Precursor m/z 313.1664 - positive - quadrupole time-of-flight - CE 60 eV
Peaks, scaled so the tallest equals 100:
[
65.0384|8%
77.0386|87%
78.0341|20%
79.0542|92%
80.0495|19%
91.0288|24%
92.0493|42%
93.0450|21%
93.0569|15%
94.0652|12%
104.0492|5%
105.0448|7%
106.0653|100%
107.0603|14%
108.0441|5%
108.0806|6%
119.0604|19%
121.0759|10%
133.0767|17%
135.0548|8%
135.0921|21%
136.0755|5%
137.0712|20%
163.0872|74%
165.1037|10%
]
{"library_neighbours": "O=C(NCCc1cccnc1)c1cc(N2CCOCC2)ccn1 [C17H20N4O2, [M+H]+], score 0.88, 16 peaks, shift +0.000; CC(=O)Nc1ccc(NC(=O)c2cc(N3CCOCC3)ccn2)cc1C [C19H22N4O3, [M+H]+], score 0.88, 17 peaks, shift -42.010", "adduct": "[M+H]+", "neutral_mass": "312.1586", "candidate_formulas": "C9H22ClFN8O (+0.7 ppm), C17H20N4O2 (+1.6 ppm), C12H26FN2O4P (-7.4 ppm), C10H25FN6S2 (+8.0 ppm), C14H24N4O2S (-9.2 ppm); 30 CHNOPSFCl formulas within 10 ppm", "formula": "C17H20N4O2", "fragments": "163.0872 C9H11N2O+; 135.0921 C8H11N2+; 106.0653 C7H8N+; 93.0450 C5H5N2+; 92.0493 C6H6N+; 91.0288 C5H3N2+; 78.0341 C5H4N+; 77.0386 C6H5+", "smiles": "Cc1cccc(CNC(=O)c2cc(N3CCOCC3)ccn2)n1"}
